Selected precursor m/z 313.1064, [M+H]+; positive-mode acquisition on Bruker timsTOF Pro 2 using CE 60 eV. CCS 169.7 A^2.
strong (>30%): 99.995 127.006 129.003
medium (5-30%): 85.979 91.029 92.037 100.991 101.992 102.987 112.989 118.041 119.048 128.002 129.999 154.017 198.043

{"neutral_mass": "312.0989", "precursor_ion": "C13H18ClN4O3+", "fragments": "198.043 C8H9ClN3O+, 154.017 C6H5ClN3+, 128.002 C4H3ClN3+, 112.989 C4H2ClN2+", "formula": "C13H17ClN4O3", "rdbe": "7", "groups": "amide, aniline nitrogen, morpholine, pyrimidine, aryl chloride", "smiles": "O=C(c1nc(N2CCOCC2)ncc1Cl)N1CCOCC1"}
